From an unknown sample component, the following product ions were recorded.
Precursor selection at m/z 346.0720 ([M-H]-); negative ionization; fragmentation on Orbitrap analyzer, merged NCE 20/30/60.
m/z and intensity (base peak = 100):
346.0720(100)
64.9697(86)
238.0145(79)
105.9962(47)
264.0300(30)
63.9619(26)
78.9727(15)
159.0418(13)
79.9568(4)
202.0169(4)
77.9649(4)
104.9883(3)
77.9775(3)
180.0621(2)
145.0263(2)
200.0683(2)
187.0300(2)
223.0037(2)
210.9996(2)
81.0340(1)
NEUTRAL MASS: 347.0803
PRECURSOR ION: C15H15F3NO3S-
FRAGMENTS: 105.9962 C2H4NO2S-; 64.9697 HO2S-; 63.9619 O2S-
FORMULA: C15H16F3NO3S
RDBE: 7
GROUPS: sulfonamide, benzene ring, furan, trifluoromethyl
SMILES: CC(Cc1ccco1)NS(=O)(=O)Cc1ccc(C(F)(F)F)cc1
